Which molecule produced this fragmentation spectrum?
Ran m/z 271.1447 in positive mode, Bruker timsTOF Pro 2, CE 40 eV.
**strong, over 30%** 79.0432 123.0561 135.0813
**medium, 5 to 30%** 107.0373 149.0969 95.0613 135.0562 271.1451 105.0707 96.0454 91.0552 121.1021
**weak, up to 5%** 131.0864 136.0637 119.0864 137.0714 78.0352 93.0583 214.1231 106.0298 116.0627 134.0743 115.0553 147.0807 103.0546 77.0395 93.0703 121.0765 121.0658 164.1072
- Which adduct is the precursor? [M+H]+
- Elemental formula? C16H18N2O2
- What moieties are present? amide; phenol; benzene ring; pyridine
- Structure, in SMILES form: Cc1cc(CCNC(=O)c2ccncc2)cc(C)c1O
